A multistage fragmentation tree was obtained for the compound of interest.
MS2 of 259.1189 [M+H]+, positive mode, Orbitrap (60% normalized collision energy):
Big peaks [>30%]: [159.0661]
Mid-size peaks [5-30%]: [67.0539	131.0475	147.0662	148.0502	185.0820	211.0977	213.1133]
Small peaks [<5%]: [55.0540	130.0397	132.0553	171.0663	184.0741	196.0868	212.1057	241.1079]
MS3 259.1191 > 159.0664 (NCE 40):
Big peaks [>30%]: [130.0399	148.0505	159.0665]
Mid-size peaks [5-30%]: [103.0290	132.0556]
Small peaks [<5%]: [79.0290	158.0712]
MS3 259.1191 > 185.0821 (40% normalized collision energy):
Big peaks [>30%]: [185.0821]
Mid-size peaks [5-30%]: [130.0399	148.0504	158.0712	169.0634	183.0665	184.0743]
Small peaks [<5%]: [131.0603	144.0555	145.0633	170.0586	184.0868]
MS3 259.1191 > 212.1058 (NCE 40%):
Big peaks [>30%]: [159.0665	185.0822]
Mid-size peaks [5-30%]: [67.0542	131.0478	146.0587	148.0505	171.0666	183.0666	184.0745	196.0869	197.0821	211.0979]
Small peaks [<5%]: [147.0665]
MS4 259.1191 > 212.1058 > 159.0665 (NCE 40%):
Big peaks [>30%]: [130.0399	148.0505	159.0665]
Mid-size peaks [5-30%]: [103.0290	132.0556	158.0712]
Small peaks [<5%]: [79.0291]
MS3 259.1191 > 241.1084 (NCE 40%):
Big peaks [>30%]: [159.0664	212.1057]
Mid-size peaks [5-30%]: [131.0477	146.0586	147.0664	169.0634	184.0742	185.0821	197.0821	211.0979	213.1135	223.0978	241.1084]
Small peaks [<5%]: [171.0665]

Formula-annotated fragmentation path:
C13H15N4O2+ -(C5H8O2)-> C8H7N4+
C13H15N4O2+ -(C3H6O2)-> C10H9N4+
C13H15N4O2+ -(CH3O2)-> C12H12N4+ -(C4H5)-> C8H7N4+
C13H15N4O2+ -(H2O)-> C13H13N4O+
formula	C13H14N4O2
smiles	O=C(O)C1CCN(c2ccc3nccnc3n2)CC1
